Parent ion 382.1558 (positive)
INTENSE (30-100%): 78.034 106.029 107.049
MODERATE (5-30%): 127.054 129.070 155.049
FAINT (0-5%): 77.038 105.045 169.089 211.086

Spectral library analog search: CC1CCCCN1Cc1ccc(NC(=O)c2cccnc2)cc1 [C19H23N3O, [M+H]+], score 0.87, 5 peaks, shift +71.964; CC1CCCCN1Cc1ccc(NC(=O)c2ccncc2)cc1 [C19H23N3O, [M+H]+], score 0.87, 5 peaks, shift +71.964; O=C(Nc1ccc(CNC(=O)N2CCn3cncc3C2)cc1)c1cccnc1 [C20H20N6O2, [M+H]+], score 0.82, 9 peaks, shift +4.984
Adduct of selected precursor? [M+H]+
Formula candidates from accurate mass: C24H19N3O2 (+2.1 ppm), C12H27F3N3O3PS (+5.9 ppm), C16H26ClF2N3OS (+8.4 ppm); 96 CHNOPSFCl formulas within 10 ppm
Composition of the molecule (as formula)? C24H19N3O2
Label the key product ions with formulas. 127.054 C10H7+, 106.029 C6H4NO+, 78.034 C5H4N+
What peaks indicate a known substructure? 77.038 = phenyl
Structure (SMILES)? c1ccc2ccccc2c1C(=O)NCc1ccc(NC(=O)c2ccncc2)cc1
Give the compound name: N-(4-{[(naphthalen-1-yl)formamido]methyl}phenyl)pyridine-4-carboxamide
Which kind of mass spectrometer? Bruker timsTOF Pro 2
Collision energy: 60 eV
CCS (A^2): 184.0
